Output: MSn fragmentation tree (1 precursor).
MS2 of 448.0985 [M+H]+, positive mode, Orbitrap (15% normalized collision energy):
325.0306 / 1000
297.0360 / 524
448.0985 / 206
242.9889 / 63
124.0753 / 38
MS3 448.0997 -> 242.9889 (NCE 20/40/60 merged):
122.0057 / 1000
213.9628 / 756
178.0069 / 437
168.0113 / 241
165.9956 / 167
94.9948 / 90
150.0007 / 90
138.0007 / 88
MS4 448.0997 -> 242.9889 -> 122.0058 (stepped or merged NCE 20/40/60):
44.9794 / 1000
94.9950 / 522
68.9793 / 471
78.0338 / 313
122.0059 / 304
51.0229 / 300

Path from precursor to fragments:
C20H22N3O5S2+ -(C12H15NO2)-> C8H7N2O3S2+ -(C2H3NO3S)-> C6H4NS+
Formula: C20H21N3O5S2
Smiles: COc1cccc(NC(=O)C2CCN(S(=O)(=O)c3ccc4[nH]c(=O)sc4c3)CC2)c1
